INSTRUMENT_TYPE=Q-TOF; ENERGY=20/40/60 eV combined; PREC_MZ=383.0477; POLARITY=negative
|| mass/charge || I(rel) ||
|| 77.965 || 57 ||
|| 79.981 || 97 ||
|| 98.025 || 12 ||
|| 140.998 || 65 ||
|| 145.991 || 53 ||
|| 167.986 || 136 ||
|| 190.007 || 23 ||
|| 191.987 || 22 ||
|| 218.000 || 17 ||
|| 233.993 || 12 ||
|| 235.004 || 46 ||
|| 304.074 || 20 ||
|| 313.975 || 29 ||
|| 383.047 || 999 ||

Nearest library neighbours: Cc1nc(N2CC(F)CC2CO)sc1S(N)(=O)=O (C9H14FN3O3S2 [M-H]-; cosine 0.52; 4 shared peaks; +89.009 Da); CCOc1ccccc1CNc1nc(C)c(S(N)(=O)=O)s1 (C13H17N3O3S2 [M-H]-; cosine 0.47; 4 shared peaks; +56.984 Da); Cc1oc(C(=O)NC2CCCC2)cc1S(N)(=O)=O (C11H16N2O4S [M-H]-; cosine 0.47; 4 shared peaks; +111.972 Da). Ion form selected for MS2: [M-H]-. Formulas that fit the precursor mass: C16H17ClN2O5S (+0.8 ppm), C12H15F6O5P (-3.0 ppm), C18H13FN4OS2 (+9.1 ppm); 210 CHNOPSFCl formulas within 10 ppm. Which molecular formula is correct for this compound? C16H17ClN2O5S. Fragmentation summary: 167.986 C7H3ClNO2-; 79.981 H2NO2S-; 77.965 NO2S-. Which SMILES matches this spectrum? NS(=O)(=O)c1cc(C(=O)Nc2cc(Cl)ccc2OCC2CCC2)co1.
